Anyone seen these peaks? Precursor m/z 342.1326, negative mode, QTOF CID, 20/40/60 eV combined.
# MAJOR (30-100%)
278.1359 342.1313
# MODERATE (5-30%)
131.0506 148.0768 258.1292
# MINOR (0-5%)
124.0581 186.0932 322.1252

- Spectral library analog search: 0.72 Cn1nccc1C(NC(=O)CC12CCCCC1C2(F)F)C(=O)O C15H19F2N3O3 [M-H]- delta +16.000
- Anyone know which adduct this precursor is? [M-H]-
- Neutral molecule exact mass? 343.1395
- Possible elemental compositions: C17H20F3NO3 (+1.0 ppm), C15H17N7O3 (+1.7 ppm), C13H16F3N7O (+8.8 ppm), C16H22FNO6 (-9.4 ppm); 54 CHNOPSFCl formulas within 10 ppm
- Proposed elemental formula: C17H20F3NO3
- Top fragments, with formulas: 278.1359 C16H18F2NO-; 258.1292 C16H17FNO-; 148.0768 C9H10NO-
- Translate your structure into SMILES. O=C(CCc1ccc(C(=O)O)cc1)NC1CCC(C(F)(F)F)CC1
